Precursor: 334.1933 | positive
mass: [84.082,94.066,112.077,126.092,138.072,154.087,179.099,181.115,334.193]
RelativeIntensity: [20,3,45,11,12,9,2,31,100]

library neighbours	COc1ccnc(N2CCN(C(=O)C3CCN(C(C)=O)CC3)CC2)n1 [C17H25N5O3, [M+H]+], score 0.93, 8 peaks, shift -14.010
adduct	[M+H]+
neutral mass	333.1853
formula	C18H24FN3O2
diagnostic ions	84.082 = tetrahydropyridinium (piperidine type)
groups	amide; aniline nitrogen; benzene ring; piperidine; piperazine; aryl fluoride
smiles	CC(=O)N1CCC(C(=O)N2CCN(c3ccccc3F)CC2)CC1
name	1-{4-[4-(2-fluorophenyl)piperazine-1-carbonyl]piperidin-1-yl}ethan-1-one
instrument	Bruker timsTOF Pro 2
collision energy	stepped 20/40/60 eV
ccs	170.2
